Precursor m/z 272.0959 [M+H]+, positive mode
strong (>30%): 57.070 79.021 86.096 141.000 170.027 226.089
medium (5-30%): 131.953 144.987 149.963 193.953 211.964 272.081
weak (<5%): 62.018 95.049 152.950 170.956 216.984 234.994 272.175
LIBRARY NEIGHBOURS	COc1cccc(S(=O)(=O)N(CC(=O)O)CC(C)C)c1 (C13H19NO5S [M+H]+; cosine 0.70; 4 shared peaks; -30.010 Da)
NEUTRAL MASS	271.0878
FORMULA	C12H17NO4S
FRAGMENTS	226.089 C11H16NO2S+, 170.027 C7H8NO2S+, 86.096 C5H12N+
DIAGNOSTIC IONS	57.070 = butyl cation
SMILES	CC(C)CN(CC(=O)O)S(=O)(=O)c1ccccc1
INSTRUMENT	Orbitrap ID-X
COLLISION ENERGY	20% (normalized)
